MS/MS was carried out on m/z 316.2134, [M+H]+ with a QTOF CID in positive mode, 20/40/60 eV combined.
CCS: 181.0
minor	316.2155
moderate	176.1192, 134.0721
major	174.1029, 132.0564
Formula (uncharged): C17H25N5O. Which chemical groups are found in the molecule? lactam; tertiary amine; pyridine; piperazine; pyrazole. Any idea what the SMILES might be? C1(=O)NCCN(Cc2cnc3c(cnn3C(C)C)c2)C1C(C)C. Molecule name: 3-(propan-2-yl)-4-{[1-(propan-2-yl)-1H-pyrazolo[3,4-b]pyridin-5-yl]methyl}piperazin-2-one.
